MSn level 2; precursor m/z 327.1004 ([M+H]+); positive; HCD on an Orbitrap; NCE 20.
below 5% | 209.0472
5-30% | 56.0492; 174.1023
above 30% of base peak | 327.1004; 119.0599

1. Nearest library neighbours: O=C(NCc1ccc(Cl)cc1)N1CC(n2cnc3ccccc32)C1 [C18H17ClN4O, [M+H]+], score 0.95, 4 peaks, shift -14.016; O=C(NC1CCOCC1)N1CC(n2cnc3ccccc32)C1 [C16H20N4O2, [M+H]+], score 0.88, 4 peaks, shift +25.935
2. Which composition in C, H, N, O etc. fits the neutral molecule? C17H15ClN4O
3. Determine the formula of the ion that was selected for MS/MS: C17H16ClN4O+
4. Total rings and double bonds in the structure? 12
5. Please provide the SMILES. O=C(Nc1cccc(Cl)c1)N1CC(n2cnc3ccccc32)C1
